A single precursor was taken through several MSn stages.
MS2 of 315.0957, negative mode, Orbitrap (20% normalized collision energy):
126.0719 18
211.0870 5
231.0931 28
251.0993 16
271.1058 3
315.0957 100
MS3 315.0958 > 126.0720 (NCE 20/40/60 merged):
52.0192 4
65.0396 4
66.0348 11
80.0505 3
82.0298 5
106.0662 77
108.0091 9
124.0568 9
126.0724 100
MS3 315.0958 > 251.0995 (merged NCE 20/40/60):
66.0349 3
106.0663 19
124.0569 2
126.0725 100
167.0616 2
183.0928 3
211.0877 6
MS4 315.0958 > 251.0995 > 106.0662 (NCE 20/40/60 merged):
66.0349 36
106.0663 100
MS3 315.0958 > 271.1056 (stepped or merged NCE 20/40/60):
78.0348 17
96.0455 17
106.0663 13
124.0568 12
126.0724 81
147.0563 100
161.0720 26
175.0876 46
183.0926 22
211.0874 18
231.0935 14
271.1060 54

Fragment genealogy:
C14H14F3N2O3- -(C7H5F2NO3)-> C7H9FN-
C14H14F3N2O3- -(CHFO2)-> C13H13F2N2O- -(C6H5F2NO)-> C7H8N-
C14H14F3N2O3- -(CO2)-> C13H14F3N2O-
Q: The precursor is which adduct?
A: [M-H]-
Q: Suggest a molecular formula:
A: C14H15F3N2O3
Q: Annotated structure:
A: CC1(C)C(C(F)(F)F)CCN1C(=O)c1ccnc(C(=O)O)c1
